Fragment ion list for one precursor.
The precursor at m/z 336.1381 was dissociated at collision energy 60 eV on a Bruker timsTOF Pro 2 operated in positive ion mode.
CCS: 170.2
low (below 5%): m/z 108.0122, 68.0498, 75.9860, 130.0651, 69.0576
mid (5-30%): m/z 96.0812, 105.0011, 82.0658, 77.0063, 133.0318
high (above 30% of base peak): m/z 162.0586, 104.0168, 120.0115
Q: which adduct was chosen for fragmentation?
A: [M+H]+
Q: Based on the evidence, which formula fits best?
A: C16H21N3O3S
Q: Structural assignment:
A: O=S1(=O)CCN(Cc2nc(CCc3ccccc3)no2)C(C)C1
